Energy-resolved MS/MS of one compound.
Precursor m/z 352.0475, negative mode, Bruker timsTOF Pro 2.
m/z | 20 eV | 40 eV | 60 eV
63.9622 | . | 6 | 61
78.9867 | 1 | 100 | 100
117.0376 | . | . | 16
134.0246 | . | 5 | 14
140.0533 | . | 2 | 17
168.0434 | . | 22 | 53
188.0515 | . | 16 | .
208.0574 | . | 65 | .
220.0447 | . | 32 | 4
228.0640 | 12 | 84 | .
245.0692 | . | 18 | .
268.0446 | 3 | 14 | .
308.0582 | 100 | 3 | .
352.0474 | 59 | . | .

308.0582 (C12H13F3NO3S-) dominates at low energy and 78.9867 (CH3O2S-) at high energy.
{"adduct": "[M-H]-", "formula": "C13H14F3NO5S", "smiles": "CC(CC(=O)Nc1cc(C(=O)O)cc(S(C)(=O)=O)c1)C(F)(F)F"}
